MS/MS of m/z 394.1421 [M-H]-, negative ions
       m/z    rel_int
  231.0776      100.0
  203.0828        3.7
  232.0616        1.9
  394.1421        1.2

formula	C21H21N3O5
fragments	231.0776 C12H11N2O3-; 203.0828 C11H11N2O2-
rdbe	13
groups	amide, lactam, benzene ring, pyridine
smiles	O=C(Nc1cnc2c(c1)COCC2)C1CC(=O)N(c2ccc3c(c2)OCCO3)C1
instrument	Orbitrap ID-X
collision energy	NCE 30%
